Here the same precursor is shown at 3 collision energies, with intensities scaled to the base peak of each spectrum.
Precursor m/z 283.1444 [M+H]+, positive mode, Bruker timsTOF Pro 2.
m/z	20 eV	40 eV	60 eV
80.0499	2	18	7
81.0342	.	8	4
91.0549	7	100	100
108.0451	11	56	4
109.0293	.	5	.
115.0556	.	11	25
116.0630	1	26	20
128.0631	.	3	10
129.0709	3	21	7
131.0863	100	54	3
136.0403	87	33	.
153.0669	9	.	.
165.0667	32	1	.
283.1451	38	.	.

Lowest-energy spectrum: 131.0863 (C10H11+) on top. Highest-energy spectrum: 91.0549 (C7H7+) on top.
{"fragments": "165.0667 C8H9N2O2+, 136.0403 C7H6NO2+, 131.0863 C10H11+, 129.0709 C10H9+, 128.0631 C10H8+, 116.0630 C9H8+, 115.0556 C9H7+, 108.0451 C6H6NO+", "formula": "C17H18N2O2", "smiles": "O=C(NCC1CC1c1ccccc1)c1ocnc1C1CC1"}
